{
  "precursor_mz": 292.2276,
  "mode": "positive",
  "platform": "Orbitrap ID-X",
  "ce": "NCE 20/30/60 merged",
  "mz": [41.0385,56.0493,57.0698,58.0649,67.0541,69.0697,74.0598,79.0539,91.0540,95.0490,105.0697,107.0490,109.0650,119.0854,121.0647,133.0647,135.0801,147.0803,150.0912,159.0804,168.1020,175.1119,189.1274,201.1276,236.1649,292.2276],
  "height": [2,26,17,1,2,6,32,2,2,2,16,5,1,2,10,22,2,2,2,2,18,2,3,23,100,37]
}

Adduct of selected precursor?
[M+H]+
Elemental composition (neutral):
C18H29NO2
Known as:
penbutolol
In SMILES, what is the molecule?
CC(C)(C)NCC(O)COc1ccccc1C1CCCC1
